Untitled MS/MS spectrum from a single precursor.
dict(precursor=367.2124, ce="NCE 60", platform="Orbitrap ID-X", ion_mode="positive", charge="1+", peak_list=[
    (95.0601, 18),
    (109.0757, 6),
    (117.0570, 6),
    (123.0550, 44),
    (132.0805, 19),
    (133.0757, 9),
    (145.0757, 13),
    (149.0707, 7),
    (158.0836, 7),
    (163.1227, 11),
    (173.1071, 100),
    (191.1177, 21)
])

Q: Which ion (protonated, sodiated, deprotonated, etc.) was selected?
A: [M+H]+
Q: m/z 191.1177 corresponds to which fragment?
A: C11H15N2O+
Q: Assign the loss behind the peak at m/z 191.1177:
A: C10H12N2O
Q: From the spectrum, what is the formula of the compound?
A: C21H26N4O2
Q: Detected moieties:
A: amide, lactam, benzene ring, pyrazole
Q: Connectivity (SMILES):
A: C1CCCCC1c1nn(C)cc1C(=O)NCCC1C(=O)Nc2ccccc21
